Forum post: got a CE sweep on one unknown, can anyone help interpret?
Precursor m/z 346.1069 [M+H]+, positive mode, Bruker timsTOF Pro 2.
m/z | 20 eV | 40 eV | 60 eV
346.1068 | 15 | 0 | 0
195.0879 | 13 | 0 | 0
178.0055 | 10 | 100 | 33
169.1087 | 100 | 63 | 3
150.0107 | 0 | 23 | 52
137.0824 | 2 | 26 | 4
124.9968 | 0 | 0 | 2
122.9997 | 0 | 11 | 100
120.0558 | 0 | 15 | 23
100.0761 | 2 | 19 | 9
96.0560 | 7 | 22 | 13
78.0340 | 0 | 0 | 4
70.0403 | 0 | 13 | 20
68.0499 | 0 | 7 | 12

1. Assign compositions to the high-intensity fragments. 195.0879 C8H11N4O2+, 178.0055 C9H5ClNO+, 169.1087 C7H13N4O+, 150.0107 C8H5ClN+, 137.0824 C6H9N4+, 120.0558 C6H6N3+, 100.0761 C5H10NO+, 96.0560 C4H6N3+
2. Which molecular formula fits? C16H16ClN5O2
3. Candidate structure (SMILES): COC1CC(c2ncn[nH]2)N(C(=O)c2cc3ccc(Cl)cc3[nH]2)C1
